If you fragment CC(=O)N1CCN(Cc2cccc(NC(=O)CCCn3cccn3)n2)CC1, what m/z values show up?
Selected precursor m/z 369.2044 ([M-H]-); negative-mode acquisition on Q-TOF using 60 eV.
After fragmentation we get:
133.0395 [7]  107.0604 [6]  107.0584 [3]  67.0312 [100]
